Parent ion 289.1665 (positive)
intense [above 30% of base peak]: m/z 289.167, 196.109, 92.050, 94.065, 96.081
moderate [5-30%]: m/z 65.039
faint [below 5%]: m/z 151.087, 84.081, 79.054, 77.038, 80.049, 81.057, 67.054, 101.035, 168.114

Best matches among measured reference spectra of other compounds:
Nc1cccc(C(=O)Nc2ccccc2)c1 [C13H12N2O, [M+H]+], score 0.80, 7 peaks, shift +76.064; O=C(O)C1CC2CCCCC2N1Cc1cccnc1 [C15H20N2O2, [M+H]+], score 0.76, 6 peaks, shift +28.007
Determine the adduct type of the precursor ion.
[M+H]+
Composition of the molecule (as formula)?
C15H20N4O2
Which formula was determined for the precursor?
C15H21N4O2+
Seeing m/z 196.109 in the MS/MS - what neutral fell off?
C6H7N
Are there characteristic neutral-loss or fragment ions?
84.081 = tetrahydropyridinium (piperidine type)
Best-matching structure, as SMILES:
O=C1CNC(=O)N1CC1CCCN(Cc2cccnc2)C1
Instrument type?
Bruker timsTOF Pro 2
Which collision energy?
20/40/60 eV combined
CCS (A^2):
169.5
